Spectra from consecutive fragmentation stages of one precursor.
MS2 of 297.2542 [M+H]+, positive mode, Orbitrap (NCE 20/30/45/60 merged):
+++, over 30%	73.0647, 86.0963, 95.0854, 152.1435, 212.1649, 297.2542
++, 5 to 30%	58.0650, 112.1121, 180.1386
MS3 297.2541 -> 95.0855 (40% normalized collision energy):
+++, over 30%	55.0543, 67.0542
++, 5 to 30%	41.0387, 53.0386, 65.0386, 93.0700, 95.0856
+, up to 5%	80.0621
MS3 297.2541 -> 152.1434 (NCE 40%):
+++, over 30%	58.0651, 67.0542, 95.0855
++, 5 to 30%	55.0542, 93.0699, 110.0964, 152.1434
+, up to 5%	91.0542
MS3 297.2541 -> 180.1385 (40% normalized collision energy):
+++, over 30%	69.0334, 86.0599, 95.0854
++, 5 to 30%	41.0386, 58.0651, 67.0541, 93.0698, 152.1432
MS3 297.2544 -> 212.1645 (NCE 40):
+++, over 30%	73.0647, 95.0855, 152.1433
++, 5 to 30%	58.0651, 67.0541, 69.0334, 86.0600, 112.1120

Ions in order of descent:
C17H33N2O2+ -(C10H22N2O2)-> C7H11+
C17H33N2O2+ -(C7H15NO2)-> C10H18N+
C17H33N2O2+ -(C6H15NO)-> C11H18NO+
C17H33N2O2+ -(C5H11N)-> C12H22NO2+
Question: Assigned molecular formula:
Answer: C17H32N2O2
Question: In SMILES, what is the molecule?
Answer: COC(C)(C)C(=O)NCC1(N2CCCCC2)CCCCC1
